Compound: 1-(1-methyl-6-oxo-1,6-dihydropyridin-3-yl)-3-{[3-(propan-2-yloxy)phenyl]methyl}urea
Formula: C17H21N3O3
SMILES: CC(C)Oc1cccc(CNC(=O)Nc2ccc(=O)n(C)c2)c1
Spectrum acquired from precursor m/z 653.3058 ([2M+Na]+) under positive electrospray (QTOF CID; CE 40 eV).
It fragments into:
strong (>30%): 100.113 338.148
Ion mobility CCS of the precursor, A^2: 244.4
